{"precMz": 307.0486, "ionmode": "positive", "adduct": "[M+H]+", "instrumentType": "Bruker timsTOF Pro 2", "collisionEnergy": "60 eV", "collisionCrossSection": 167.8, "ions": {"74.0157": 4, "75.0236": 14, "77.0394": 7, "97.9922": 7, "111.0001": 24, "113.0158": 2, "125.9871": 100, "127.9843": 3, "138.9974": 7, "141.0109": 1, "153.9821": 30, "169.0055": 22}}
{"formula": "C14H11ClN2O4", "smiles": "COc1cccc(Cl)c1C(=O)Nc1ccc([N+](=O)[O-])cc1"}
